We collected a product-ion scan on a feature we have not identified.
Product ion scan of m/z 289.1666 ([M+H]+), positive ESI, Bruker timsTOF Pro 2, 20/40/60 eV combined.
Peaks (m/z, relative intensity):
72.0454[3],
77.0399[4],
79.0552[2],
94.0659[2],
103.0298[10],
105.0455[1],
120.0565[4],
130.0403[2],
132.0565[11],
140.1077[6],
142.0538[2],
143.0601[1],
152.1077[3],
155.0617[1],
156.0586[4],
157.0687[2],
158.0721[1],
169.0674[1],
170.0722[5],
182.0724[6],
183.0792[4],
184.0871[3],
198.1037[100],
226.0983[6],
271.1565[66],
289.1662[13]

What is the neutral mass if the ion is [M+H]+? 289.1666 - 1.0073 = 288.1593 Da.
Exam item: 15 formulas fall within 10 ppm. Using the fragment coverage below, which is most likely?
C15H20N4O2 +2.4 ppm, 94%
C13H25N2O3P -3.3 ppm, 91%
C14H25ClN2O2 -3.9 ppm, 83%
C8H17FN10O +7.8 ppm, 88%
The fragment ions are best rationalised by C15H20N4O2 (delta +2.4 ppm, RDBE 8).
Taking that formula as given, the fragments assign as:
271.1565 C15H19N4O+, loss of water (H2O)
226.0983 C13H12N3O+, loss of C2H9NO
198.1037 C12H12N3+, loss of C3H9NO2
182.0724 C11H8N3+, loss of C4H13NO2
170.0722 C10H8N3+, loss of C5H13NO2
140.1077 C8H14NO+, loss of C7H7N3O
132.0565 C7H6N3+, loss of C8H15NO2
120.0565 C6H6N3+, loss of C9H15NO2
103.0298 C6H3N2+, loss of C9H18N2O2
Result: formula C15H20N4O2, SMILES CN(C)C(=O)CC1(O)CCCN(c2cccc(C#N)n2)C1
